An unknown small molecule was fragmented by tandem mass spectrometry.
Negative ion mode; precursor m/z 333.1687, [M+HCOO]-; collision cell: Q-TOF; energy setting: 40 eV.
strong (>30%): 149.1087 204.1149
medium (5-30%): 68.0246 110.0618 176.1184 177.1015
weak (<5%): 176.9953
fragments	204.1149 C11H14N3O-, 177.1015 C10H13N2O-, 176.1184 C10H14N3-, 149.1087 C9H13N2-, 68.0246 C2H2N3-
formula	C14H20N6O
smiles	CC(C)c1nccc(N2CCC(O)(Cn3ccnn3)C2)n1
